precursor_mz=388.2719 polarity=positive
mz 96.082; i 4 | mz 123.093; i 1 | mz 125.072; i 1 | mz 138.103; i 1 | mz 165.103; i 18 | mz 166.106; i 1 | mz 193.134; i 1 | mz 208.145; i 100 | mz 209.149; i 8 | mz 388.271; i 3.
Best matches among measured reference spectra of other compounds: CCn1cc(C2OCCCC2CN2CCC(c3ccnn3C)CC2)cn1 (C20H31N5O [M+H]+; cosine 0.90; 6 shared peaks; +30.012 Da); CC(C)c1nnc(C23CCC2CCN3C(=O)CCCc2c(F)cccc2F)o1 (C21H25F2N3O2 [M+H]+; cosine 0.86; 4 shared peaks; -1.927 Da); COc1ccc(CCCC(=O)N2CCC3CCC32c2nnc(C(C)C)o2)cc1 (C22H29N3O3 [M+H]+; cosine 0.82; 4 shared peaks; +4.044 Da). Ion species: [M+H]+. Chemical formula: C21H33N5O2. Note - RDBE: 8. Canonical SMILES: C1(c2ccnn2CC)OCCCC1CN1CCC(c2noc(C(C)C)n2)CC1. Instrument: Bruker timsTOF Pro 2. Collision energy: 40 eV. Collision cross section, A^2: 197.6.
